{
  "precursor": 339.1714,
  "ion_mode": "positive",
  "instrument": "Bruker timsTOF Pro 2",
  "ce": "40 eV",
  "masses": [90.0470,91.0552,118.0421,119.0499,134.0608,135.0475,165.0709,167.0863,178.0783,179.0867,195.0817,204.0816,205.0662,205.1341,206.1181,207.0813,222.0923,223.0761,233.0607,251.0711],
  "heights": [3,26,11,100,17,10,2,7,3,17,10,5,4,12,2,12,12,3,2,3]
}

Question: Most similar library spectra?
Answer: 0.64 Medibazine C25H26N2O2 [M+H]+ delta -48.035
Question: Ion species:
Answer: [M+H]+
Question: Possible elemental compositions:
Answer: C20H22N2O3 (+3.2 ppm), C12H23F5N2O3 (+3.7 ppm), C10H20F6N6 (-3.7 ppm), C8H22F4N8S (+5.0 ppm); 44 CHNOPSFCl formulas within 10 ppm
Question: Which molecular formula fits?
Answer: C20H22N2O3
Question: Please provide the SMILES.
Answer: O=C(NC(C(=O)O)c1ccccc1)c1cccc(CN2CCCC2)c1
Question: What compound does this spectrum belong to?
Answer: (2S)-2-phenyl-2-({3-[(pyrrolidin-1-yl)methyl]phenyl}formamido)acetic acid
